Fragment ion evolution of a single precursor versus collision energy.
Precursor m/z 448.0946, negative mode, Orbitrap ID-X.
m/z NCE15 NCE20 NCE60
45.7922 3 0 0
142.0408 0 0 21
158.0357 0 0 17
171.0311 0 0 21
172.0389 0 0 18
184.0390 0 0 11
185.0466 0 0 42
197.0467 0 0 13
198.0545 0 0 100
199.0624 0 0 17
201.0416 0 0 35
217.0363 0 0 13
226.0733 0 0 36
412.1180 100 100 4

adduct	[M+Cl]-
fragments	412.1180 C20H19ClN5O3-; 226.0733 C11H8N5O-; 217.0363 C9H5N4O3-; 201.0416 C9H5N4O2-; 199.0624 C10H7N4O-; 197.0467 C10H5N4O-; 185.0466 C9H5N4O-; 171.0311 C8H3N4O-
formula	C20H20ClN5O3
smiles	CC(c1ccccc1Cl)N1CCN(c2cc3nc[nH]c(=O)c3cc2[N+](=O)[O-])CC1
